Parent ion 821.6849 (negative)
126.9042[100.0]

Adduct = [M+HCOO]-
Formula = C15H11I4NO4
Rdbe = 9
Class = Amino acids, peptides, and analogues
Name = L-thyroxine
Smiles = NC(Cc1cc(I)c(Oc2cc(I)c(O)c(I)c2)c(I)c1)C(=O)O
Instrument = Orbitrap ID-X
Collision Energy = 60% (normalized)
